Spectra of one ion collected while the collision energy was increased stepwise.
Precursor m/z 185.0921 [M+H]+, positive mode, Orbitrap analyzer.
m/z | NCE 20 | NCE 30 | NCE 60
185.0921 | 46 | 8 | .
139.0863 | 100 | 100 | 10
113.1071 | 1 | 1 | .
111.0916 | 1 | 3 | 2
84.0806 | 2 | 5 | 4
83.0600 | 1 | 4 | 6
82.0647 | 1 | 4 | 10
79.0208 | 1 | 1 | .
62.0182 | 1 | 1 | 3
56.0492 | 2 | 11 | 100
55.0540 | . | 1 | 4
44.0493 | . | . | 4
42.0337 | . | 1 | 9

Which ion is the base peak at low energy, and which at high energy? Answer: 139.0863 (C7H11N2O+) and 56.0492 (C3H6N+), respectively.
Q: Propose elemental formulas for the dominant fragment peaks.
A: 139.0863 C7H11N2O+; 56.0492 C3H6N+
Q: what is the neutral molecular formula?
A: C8H12N2O3
Q: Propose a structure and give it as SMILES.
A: O=C(O)CN1CCN(C2CC2)C1=O
